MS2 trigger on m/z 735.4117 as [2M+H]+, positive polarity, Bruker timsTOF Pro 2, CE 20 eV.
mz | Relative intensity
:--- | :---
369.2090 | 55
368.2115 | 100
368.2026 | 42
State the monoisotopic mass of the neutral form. 367.2008
Molecular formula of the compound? C20H25N5O2
